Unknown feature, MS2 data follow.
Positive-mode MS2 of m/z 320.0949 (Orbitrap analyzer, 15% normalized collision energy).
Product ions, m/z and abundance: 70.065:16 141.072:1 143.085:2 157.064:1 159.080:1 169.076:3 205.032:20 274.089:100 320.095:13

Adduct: [M+H]+
Neutral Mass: 319.0878
Precursor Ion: C16H18NO4S+
Fragments: 274.089 C15H16NO2S+; 205.032 C11H9O2S+; 70.065 C4H8N+
Neutral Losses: CH2O2 (formic acid (or H2O + CO)) to 274.089
Diagnostic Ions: 70.065 = pyrrolinium (proline/pyrrolidine immonium)
Formula: C16H17NO4S
Rdbe: 9
Groups: carboxylic acid; sulfonamide; benzene ring; pyrrolidine
Smiles: C1CCN(S(=O)(=O)c2ccc(C)c3ccccc23)C1C(=O)O
Name: 1-[(4-methyl-1-naphthyl)sulfonyl]proline
